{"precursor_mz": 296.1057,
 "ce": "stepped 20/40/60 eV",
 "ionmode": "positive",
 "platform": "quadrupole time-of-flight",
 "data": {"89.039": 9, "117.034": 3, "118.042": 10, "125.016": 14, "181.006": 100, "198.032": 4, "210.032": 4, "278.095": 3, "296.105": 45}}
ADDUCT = [M+H]+
CANDIDATE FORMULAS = C10H15F2N3O5 (+1.5 ppm), C15H18ClNO3 (+3.1 ppm), C10H18ClF4NO2 (+7.5 ppm); 36 CHNOPSFCl formulas within 10 ppm
FORMULA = C15H18ClNO3
FRAGMENTS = 278.095 C15H17ClNO2+, 210.032 C10H9ClNO2+, 198.032 C9H9ClNO2+, 181.006 C9H6ClO2+, 125.016 C7H6Cl+, 89.039 C7H5+
RDBE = 7
SMILES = CC1(C)C(O)CCN1C(=O)c1cc(Cl)cc2c1OCC2
NAME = 1-(5-chloro-2,3-dihydro-1-benzofuran-7-carbonyl)-2,2-dimethylpyrrolidin-3-ol
